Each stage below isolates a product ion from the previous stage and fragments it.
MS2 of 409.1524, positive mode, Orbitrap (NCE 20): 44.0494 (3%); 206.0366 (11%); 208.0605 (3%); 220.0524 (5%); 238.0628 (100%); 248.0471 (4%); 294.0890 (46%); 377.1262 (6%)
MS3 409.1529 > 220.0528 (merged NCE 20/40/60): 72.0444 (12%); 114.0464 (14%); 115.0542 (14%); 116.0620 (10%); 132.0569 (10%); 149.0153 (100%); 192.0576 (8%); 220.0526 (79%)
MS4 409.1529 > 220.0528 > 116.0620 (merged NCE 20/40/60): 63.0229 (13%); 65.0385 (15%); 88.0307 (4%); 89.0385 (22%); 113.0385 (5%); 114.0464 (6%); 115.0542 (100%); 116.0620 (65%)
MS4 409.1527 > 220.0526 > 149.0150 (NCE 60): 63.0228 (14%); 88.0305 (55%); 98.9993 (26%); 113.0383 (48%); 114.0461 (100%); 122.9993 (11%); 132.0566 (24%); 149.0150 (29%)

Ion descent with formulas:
C20H26ClN2O5+ -(C8H15NO4)-> C12H11ClNO+
adduct	[M+H]+
formula	C20H25ClN2O5
class	Pyridines and derivatives / Hydropyridines
name	Levamlodipine
smiles	CCOC(=O)C1=C(COCCN)NC(C)=C(C(=O)OC)C1c1ccccc1Cl
